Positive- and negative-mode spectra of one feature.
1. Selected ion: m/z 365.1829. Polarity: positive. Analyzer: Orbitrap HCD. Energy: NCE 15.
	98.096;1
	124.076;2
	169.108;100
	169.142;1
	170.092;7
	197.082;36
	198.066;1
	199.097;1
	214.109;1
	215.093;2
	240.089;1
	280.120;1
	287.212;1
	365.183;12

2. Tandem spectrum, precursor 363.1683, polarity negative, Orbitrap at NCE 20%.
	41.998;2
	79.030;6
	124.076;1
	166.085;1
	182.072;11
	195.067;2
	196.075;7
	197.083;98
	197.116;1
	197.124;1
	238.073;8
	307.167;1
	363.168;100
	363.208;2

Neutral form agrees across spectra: 364.1756 from 365.1829 as [M+H]+, 364.1756 from 363.1683 as [M-H]-.
Formula: C18H20N8O
Fragments: from the [M+H]+ precursor, 197.082 C11H9N4+, 169.108 C7H13N4O+
Smiles: Cc1c(C(=O)Nc2[nH]nc3c2c(-c2ccccc2)nn3C)nnn1C(C)C
